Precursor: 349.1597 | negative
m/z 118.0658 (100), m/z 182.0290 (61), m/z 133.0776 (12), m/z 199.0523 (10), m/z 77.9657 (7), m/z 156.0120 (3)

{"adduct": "[M-H]-", "candidate_formulas": "C18H26N2O3S (+1.6 ppm), C10H23ClN10O2 (-6.9 ppm), C15H27F5OS (-9.4 ppm); 53 CHNOPSFCl formulas within 10 ppm", "formula": "C18H26N2O3S", "smiles": "CC(C)=CC1C(C(=O)NC(C)c2ccc(S(N)(=O)=O)cc2)C1(C)C", "name": "2,2-dimethyl-3-(2-methylprop-1-en-1-yl)-N-[1-(4-sulfamoylphenyl)ethyl]cyclopropane-1-carboxamide", "instrument": "Bruker timsTOF Pro 2", "collision_energy": "60 eV"}
